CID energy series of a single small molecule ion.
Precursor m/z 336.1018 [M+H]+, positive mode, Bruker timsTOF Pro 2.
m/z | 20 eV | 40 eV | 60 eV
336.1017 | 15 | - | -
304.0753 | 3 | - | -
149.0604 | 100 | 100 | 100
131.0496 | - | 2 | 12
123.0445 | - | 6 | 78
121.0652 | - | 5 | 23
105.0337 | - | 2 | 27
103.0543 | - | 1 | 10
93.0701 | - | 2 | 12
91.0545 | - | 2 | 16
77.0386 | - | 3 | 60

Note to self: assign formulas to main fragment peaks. 149.0604 C9H9O2+, 131.0496 C9H7O+, 123.0445 C7H7O2+, 121.0652 C8H9O+, 105.0337 C7H5O+, 93.0701 C7H9+, 91.0545 C7H7+, 77.0386 C6H5+
Which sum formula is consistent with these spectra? C15H17N3O4S
What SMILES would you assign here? COC(=O)CCc1nnc(NCc2ccc3c(c2)OCCO3)s1
